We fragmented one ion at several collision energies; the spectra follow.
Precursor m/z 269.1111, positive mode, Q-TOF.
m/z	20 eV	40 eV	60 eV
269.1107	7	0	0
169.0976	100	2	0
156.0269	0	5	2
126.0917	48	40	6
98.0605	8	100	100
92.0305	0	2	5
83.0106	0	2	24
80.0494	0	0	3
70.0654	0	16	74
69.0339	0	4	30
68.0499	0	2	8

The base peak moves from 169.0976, C8H13N2O2+, at the lowest energy to 98.0605, C5H8NO+, at the highest.
Adduct: [M+H]+
Formula: C10H15F3N2O3
Smiles: O=C(NCCCN1CCCC1=O)OCC(F)(F)F
